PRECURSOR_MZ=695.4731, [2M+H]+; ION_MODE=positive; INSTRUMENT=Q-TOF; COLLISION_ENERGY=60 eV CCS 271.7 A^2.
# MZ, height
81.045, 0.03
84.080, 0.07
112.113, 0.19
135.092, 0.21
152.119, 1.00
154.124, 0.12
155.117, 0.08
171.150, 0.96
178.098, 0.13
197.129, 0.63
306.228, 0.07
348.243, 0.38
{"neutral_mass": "347.2321", "formula": "C18H29N5O2", "smiles": "CC(=O)N1CCC(CCNC(=O)N2CCCCC2c2cn[nH]c2)CC1", "name": "N-[2-(1-acetylpiperidin-4-yl)ethyl]-2-(1H-pyrazol-4-yl)piperidine-1-carboxamide"}
